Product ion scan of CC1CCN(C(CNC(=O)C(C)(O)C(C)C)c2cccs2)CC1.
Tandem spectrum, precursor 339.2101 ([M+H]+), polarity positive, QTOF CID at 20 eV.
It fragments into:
339.210/35,
242.104/7,
240.106/100,
222.095/14,
166.069/4,
126.038/25,
100.112/19
CCS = 181.5
